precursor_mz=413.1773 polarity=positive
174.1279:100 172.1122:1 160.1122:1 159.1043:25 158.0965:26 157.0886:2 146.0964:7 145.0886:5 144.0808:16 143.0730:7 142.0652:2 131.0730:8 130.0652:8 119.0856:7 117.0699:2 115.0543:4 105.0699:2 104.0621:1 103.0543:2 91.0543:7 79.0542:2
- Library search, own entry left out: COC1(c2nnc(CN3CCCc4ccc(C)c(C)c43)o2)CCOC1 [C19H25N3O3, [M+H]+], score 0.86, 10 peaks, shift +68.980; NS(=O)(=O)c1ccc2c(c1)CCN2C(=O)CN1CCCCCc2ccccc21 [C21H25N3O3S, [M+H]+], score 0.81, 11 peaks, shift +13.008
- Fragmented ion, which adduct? [M]+
- Neutral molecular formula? C22H27N3O3S
- Informative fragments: 91.0543 = benzyl/tropylium
- Molecular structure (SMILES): Cc1cc(C)c2c(c1)N(CC(=O)N1c3ccc(S(N)(=O)=O)cc3CC1C)CCC2
- Which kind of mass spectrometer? Orbitrap ID-X, MSn scans merged into one pseudo-MS2
- Energy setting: NCE 15/20/40/60 merged
